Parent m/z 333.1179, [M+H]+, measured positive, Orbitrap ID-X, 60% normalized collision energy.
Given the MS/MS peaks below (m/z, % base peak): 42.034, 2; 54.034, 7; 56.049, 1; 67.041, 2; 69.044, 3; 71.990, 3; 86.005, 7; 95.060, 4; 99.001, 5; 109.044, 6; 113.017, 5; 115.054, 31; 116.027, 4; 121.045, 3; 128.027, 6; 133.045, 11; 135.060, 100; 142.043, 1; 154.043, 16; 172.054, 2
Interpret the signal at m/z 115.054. C9H7+
Assign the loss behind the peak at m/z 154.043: C10H10FNO
Identify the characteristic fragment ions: 109.044 = fluorobenzyl
Chemical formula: C16H17FN4OS
Groups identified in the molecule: amide, aniline nitrogen, benzene ring, aryl fluoride
Q: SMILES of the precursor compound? Cc1nnc(N2CC(NC(=O)C3(c4ccc(F)cc4)CC3)C2)s1
